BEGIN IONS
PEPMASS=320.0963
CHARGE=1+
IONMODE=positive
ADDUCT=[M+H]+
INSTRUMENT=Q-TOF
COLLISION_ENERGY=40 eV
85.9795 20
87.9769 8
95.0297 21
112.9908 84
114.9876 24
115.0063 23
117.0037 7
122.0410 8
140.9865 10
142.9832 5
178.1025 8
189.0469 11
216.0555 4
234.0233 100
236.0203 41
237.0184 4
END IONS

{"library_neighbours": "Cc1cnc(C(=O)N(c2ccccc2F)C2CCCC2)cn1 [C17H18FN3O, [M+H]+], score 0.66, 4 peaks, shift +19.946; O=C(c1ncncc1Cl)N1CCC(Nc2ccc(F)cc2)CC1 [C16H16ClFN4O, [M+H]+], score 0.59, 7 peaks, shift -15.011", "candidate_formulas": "C16H15ClFN3O (+0.8 ppm), C12H16F2N3O3P (-2.2 ppm), C14H11F2N5O2 (+3.0 ppm), C9H20ClFN3O4P (+8.2 ppm); 56 CHNOPSFCl formulas within 10 ppm", "formula": "C16H15ClFN3O", "fragments": "234.0233 C11H6ClFN3+; 178.1025 C11H13FN+; 140.9865 C5H2ClN2O+; 115.0063 C4H4ClN2+; 95.0297 C6H4F+", "name": "5-chloro-N-cyclopentyl-N-(4-fluorophenyl)pyrimidine-4-carboxamide", "smiles": "O=C(c1ncncc1Cl)N(c1ccc(F)cc1)C1CCCC1"}
